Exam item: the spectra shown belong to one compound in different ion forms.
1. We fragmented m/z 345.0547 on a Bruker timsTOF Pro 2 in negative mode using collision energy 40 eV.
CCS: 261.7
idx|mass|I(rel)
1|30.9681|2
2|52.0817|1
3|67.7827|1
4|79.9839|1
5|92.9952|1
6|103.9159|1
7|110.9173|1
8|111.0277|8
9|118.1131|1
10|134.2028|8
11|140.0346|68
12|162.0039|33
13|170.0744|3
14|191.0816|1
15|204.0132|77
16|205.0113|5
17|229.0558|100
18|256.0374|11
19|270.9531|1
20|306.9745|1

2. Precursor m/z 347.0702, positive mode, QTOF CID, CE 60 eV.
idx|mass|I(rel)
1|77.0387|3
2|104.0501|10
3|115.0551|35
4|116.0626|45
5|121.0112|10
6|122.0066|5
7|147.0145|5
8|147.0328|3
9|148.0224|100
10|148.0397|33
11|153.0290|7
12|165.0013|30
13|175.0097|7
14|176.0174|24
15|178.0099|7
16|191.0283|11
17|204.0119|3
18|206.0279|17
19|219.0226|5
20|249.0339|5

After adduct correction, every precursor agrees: 346.0620 from 345.0547 as [M-H]-, 346.0629 from 347.0702 as [M+H]+.
- MolecularFormula: C16H14N2O5S
- Identify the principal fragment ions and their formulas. from the [M-H]- precursor, 204.0132 C10H6NO2S-, 140.0346 C6H6NO3-
- In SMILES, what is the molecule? O=C(NC(C(=O)O)C1CC1)c1cnc(-c2ccc3c(c2)OCO3)s1
